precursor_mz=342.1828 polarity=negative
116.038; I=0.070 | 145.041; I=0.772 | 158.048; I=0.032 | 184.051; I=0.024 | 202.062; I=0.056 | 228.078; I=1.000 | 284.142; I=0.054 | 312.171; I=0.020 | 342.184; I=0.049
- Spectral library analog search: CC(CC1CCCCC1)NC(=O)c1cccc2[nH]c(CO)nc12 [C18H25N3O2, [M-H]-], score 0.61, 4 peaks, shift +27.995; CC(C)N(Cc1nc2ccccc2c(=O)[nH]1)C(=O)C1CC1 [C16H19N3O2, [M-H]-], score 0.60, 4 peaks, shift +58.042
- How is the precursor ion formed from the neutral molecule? [M-H]-
- Candidate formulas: C19H25N3O3 (+1.4 ppm), C16H26FN3O4 (-1.9 ppm), C9H26FN9O2S (-3.9 ppm), C12H22FN9O2 (+5.9 ppm), C12H30N3O6P (+8.3 ppm); 39 CHNOPSFCl formulas within 10 ppm
- Molecular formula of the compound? C19H25N3O3
- Fragment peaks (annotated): 284.142 C16H18N3O2-, 228.078 C12H10N3O2-, 202.062 C10H8N3O2-, 145.041 C8H5N2O-, 116.038 C7H4N2-
- Rings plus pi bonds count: 9
- Compound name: N-(2,2-diethyl-3-methoxycyclobutyl)-N-methyl-4-oxo-1,4-dihydrocinnoline-3-carboxamide
- Can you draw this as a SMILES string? CCC1(CC)C(OC)CC1N(C)C(=O)c1n[nH]c2ccccc2c1=O
- Instrument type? Bruker timsTOF Pro 2
- Energy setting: 40 eV
- Collision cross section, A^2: 185.4
